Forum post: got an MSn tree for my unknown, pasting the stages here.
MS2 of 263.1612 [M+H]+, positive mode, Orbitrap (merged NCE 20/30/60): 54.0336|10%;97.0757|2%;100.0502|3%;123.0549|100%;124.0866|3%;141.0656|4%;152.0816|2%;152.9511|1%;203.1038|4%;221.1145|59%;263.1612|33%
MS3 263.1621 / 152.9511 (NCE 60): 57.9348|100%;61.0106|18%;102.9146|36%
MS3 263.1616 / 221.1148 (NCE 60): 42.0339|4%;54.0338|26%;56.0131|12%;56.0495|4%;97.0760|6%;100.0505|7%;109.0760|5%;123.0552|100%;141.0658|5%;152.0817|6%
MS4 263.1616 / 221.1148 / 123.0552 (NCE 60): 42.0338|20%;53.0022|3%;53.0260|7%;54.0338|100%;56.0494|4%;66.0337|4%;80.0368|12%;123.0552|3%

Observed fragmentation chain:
C12H19N6O+, minus C3H6 gives C9H13N6O+, minus C3H6N4 gives C6H7N2O+
1. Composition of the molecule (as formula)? C12H18N6O
2. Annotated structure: Cc1cc(C(=O)NCc2nncn2C(C)C)n(C)n1
3. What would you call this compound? 1,3-dimethyl-N-{[4-(propan-2-yl)-4H-1,2,4-triazol-3-yl]methyl}-1H-pyrazole-5-carboxamide
